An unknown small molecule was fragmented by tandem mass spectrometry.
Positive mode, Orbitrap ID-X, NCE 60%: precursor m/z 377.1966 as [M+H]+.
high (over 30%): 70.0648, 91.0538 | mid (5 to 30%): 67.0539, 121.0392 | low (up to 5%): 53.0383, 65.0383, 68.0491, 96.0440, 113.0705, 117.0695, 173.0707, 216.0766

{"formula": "C22H24N4O2", "smiles": "N#Cc1ccc(OC2CCN(C(=O)NC(c3ccccc3)C3CCC3)C2)nc1"}
